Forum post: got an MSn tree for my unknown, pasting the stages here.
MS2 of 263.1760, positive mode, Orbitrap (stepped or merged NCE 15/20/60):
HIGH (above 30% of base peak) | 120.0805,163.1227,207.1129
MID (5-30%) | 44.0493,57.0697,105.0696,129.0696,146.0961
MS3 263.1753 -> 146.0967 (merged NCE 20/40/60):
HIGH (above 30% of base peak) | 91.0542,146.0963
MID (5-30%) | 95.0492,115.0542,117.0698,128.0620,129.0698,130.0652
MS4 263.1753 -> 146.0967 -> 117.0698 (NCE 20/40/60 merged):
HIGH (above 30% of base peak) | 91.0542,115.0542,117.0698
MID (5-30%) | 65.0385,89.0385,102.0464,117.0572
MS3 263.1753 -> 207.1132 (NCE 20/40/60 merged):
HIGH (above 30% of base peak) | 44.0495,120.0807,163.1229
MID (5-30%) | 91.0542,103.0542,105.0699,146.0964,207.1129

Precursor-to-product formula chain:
C15H23N2O2+ -(C5H11NO2)-> C10H12N+ -(CH3N)-> C9H9+
C15H23N2O2+ -(C4H8)-> C11H15N2O2+
Question: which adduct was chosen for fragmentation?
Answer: [M+H]+
Question: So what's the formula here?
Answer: C15H22N2O2
Question: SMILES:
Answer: CC(C)(C)OC(=O)N1CCNC(c2ccccc2)C1
